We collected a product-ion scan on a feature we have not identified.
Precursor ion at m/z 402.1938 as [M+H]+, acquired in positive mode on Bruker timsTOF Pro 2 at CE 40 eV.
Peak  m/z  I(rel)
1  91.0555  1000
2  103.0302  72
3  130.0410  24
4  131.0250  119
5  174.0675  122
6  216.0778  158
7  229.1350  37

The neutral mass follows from [M+H]+ as 402.1938 - 1.0073 = 401.1865 Da.
For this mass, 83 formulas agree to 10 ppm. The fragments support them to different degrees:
C20H24FN5O3 +0.5 ppm, 100%
C21H28N3O3P -0.8 ppm, 100%
C17H29Cl2N7 +0.9 ppm, 100%
C23H23N5O2 +3.4 ppm, 100%
Equal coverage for C23H23N5O2 and C17H29Cl2N7 in the MS/MS; the formula we report is C23H23N5O2 (+3.4 ppm, RDBE 15).
So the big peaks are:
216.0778 C11H10N3O2+, loss of C12H14N2
174.0675 C9H8N3O+, loss of C14H16N2O
131.0250 C7H3N2O+, loss of C16H21N3O
103.0302 C6H3N2+, loss of C17H21N3O2
91.0555 C7H7+, loss of C16H17N5O2; benzyl/tropylium
Substructures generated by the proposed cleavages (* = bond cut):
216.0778 *C1COCCN1C(=O)c1ccc(C#N)cn1
174.0675 *CCN(*)C(=O)c1ccc(C#N)cn1
131.0250 *C(=O)c1ccc(C#N)cn1
103.0302 *c1ccc(C#N)cn1
Identity: 6-[3-(1-benzyl-3,5-dimethyl-1H-pyrazol-4-yl)morpholine-4-carbonyl]pyridine-3-carbonitrile, C23H23N5O2, structure Cc1nn(Cc2ccccc2)c(C)c1C1COCCN1C(=O)c1ccc(C#N)cn1.
